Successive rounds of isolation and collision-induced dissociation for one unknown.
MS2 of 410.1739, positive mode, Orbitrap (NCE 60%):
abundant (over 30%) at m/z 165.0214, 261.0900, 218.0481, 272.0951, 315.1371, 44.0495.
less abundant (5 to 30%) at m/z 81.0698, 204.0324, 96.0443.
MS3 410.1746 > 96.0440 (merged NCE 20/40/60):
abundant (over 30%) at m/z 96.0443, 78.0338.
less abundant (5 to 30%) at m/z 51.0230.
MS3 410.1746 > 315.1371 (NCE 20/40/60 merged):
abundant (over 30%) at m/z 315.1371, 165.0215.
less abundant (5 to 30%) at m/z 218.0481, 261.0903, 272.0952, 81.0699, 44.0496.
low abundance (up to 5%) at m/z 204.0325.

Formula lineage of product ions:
C22H25ClN5O+ -(C17H19ClN4)-> C5H6NO+
C22H25ClN5O+ -(C5H5NO)-> C17H20ClN4+
{"adduct": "[M+H]+", "formula": "C22H24ClN5O", "smiles": "CN1Cc2cc(Cl)ccc2-n2c(nnc2C2CCC(Oc3ccccn3)CC2)C1", "name": "Balovaptan"}
